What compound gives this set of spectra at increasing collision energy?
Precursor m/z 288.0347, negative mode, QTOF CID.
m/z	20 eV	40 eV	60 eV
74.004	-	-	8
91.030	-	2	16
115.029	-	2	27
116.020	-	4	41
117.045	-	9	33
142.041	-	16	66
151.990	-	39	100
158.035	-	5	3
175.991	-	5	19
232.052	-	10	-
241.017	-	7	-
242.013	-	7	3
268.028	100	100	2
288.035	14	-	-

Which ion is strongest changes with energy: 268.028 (C14H7ClN3O-) at the low end, 151.990 (C7H3ClNO-) at the high end.
1. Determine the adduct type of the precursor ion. [M-H]-
2. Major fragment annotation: 268.028 C14H7ClN3O-, 232.052 C14H6N3O-, 151.990 C7H3ClNO-, 142.041 C8H4N3-, 117.045 C7H5N2-, 115.029 C7H3N2-
3. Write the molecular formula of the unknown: C14H9ClFN3O
4. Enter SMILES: c1c(C(=O)Nc2cc(Cl)ccc2F)ccc2nccn12
5. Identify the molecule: N-(5-chloro-2-fluorophenyl)imidazo[1,2-a]pyridine-6-carboxamide
